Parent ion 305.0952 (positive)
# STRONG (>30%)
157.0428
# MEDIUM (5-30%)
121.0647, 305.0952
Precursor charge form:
[M+H]+
Formula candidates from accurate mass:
C15H16N2O3S (-0.8 ppm), C18H12F4 (+1.3 ppm), C11H19ClF2O5 (-3.2 ppm), C10H19F3N2OS2 (-3.8 ppm), C15H19ClF2S (+5.0 ppm); 32 CHNOPSFCl formulas within 5 ppm
Identify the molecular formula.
C15H16N2O3S
Fragment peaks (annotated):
157.0428 C6H9N2OS+; 121.0647 C8H9O+
functional_groups:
amide; ketone; methoxy; benzene ring; thiazole
Output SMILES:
COc1ccc(CC(=O)Nc2nc(C)c(C(C)=O)s2)cc1
Instrument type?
Orbitrap ID-X
Energy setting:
NCE 20
